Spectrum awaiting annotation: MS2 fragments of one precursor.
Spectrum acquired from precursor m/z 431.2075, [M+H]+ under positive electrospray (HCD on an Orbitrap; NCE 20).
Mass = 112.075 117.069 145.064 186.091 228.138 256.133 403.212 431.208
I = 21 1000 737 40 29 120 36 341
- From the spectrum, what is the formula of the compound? C25H26N4O3
- Resolved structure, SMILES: CC(=O)Nc1ccc(-c2noc(C3CCN(C(=O)C4(c5ccccc5)CC4)CC3)n2)cc1
- Proposed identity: N-(4-{5-[1-(1-PHENYLCYCLOPROPANECARBONYL)PIPERIDIN-4-YL]-1,2,4-OXADIAZOL-3-YL}PHENYL)ACETAMIDE
